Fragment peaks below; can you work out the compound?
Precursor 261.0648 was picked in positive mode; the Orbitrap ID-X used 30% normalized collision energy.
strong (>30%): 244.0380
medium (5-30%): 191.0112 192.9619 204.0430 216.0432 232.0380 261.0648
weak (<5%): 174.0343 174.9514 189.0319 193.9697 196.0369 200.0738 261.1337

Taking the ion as [M+H]+, the neutral mass is 261.0648 - 1.0073 = 260.0575 Da.
Of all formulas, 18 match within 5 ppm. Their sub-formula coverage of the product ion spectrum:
C7H14ClFN2O5 0.0 ppm, 85%
C6H14FN2O6P +0.7 ppm, 87%
C11H8F4N2O +1.0 ppm, 87%
Result: C11H8F4N2O (+1.0 ppm, RDBE 7). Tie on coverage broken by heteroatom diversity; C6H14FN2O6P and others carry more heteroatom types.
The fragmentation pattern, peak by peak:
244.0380 C11H6F4NO+, loss of ammonia (H3N)
232.0380 C10H6F4NO+, loss of CH3N
216.0432 C10H6F4N+, loss of CH3NO
204.0430 C9H6F4N+, loss of C2H3NO
Identified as C(N)c1cc(-c2ccc(F)c(C(F)(F)F)c2)no1 (molecular formula C11H8F4N2O).
